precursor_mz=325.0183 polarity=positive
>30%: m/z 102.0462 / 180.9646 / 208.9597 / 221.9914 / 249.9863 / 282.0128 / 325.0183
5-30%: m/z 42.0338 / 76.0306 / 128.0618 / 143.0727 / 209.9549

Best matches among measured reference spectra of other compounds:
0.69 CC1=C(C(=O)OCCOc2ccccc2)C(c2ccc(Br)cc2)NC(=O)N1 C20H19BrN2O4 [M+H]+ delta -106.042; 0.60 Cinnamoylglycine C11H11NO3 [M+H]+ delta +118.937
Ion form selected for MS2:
[M+H]+
So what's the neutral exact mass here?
324.0110
Molecular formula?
C13H13BrN2O3
What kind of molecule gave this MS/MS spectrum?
Pyrimidines and pyrimidine derivatives
Write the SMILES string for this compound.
Brc1ccc(C2NC(=O)NC(C)=C2C(=O)OC)cc1
What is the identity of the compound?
methyl 4-(4-bromophenyl)-6-methyl-2-oxo-1,2,3,4-tetrahydropyrimidine-5-carboxylate
Which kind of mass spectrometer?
Orbitrap ID-X, MSn scans merged into one pseudo-MS2
Collision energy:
stepped or merged NCE 20/30/40/60
